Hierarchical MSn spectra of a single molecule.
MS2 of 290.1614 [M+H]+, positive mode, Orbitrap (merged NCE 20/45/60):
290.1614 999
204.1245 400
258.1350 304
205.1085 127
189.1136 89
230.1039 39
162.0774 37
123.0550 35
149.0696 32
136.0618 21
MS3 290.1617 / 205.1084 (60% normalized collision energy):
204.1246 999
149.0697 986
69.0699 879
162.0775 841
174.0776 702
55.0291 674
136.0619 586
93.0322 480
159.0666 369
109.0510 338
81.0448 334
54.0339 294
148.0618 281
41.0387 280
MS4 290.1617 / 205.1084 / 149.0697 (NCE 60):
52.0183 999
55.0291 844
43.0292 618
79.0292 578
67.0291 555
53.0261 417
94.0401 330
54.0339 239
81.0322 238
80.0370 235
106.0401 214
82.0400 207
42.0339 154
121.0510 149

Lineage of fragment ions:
C14H20N5O2+, minus C4H7NO gives C10H13N4O+
- Suggest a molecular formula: C14H19N5O2
- What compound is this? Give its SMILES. o1nc(-c2cnc(C3CCCC3)nc2N)nc1CCOC
